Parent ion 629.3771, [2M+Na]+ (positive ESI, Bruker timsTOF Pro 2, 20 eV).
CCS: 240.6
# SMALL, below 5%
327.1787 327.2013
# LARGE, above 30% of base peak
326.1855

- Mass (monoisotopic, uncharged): 303.1947
- From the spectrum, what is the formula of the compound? C17H25N3O2
- How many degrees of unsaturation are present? 7
